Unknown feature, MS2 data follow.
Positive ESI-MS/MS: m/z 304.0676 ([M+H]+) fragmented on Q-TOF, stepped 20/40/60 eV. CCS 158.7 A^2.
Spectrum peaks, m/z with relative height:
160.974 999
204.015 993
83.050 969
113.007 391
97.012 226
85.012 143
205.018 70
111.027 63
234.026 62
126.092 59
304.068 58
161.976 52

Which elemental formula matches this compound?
C12H17NO4S2
Connectivity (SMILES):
Cc1csc(S(=O)(=O)N2CCOCC23CCOC3)c1
